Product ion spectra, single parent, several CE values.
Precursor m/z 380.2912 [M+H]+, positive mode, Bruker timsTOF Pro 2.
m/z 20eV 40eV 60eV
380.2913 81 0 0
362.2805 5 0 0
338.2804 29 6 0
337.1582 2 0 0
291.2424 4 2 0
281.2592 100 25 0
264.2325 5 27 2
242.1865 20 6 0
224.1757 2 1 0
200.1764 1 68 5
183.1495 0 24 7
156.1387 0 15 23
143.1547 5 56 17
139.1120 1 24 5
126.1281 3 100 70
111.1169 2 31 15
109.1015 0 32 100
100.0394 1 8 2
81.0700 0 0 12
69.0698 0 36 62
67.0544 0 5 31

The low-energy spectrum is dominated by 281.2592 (C17H33N2O+), the high-energy spectrum by 109.1015 (C8H13+).
FRAGMENTS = 338.2804 C19H36N3O2+, 281.2592 C17H33N2O+, 264.2325 C17H30NO+, 242.1865 C12H24N3O2+, 200.1764 C10H22N3O+, 183.1495 C10H19N2O+, 156.1387 C9H18NO+, 143.1547 C8H19N2+
FORMULA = C21H37N3O3
SMILES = CC(=O)NCC(=O)NCC1CCC(CNC(=O)C2CC(C(C)(C)C)C2)CC1
